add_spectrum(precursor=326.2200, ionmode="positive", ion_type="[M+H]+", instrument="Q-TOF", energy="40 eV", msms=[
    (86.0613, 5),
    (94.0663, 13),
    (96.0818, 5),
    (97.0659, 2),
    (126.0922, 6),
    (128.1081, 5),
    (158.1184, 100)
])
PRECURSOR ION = C15H28N5O3+
FORMULA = C15H27N5O3
RDBE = 5
NAME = 5-{[(2S,4S)-4-methoxy-2-(methoxymethyl)pyrrolidin-1-yl]methyl}-1-[(oxan-4-yl)methyl]-1H-1,2,3,4-tetrazole
SMILES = COCC1CC(OC)CN1Cc1nnnn1CC1CCOCC1
